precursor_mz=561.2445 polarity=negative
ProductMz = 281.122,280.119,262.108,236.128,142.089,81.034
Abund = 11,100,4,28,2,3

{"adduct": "[2M-H]-", "formula": "C14H19NO5", "smiles": "Cc1occc1C(=O)NCC1(CC(=O)O)CCOCC1", "name": "2-(4-{[(2-methylfuran-3-yl)formamido]methyl}oxan-4-yl)acetic acid", "instrument": "Bruker timsTOF Pro 2", "collision_energy": "20/40/60 eV combined", "ccs": "236.0"}
